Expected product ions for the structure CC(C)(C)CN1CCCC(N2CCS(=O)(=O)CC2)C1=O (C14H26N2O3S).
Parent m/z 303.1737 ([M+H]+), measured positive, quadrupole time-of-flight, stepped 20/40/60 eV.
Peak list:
{"msms": {"70.066": 6, "94.066": 2, "108.081": 3, "124.113": 2, "140.144": 37, "188.075": 54, "190.091": 4, "275.180": 9, "303.175": 100}}
